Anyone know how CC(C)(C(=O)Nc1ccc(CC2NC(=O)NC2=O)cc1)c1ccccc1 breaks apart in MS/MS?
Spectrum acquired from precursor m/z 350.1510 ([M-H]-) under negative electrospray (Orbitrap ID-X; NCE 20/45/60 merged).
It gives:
350.1503;1.00 "C20H20N3O3-"
41.9981;0.28 "CNO-"
230.0567;0.26 "C11H8N3O3-"
99.0197;0.13 "C3H3N2O2-"
98.0118;0.10 "C3H2N2O2-"
307.1446;0.04 "C19H19N2O2-"
97.0039;0.03 "C3HN2O2-"
